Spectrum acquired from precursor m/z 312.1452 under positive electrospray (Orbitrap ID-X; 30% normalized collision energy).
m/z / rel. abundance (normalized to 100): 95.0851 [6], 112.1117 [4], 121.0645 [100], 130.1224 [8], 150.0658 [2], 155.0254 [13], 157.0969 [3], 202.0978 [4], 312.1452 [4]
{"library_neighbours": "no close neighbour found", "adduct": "[M+H]+", "candidate_formulas": "C16H25NOS2 (+0.5 ppm), C16H17N5O2 (-1.0 ppm), C13H21ClF3N3 (+1.0 ppm), C8H19ClFN9O (-1.9 ppm), C13H23F2NO3S (+4.0 ppm); 14 CHNOPSFCl formulas within 5 ppm", "formula": "C16H17N5O2", "name": "3-[(4-methoxyphenyl)methyl]-5-{5H,6H,7H,8H-[1,2,4]triazolo[1,5-a]pyridin-6-yl}-1,2,4-oxadiazole", "smiles": "COc1ccc(Cc2noc(C3CCc4ncnn4C3)n2)cc1"}
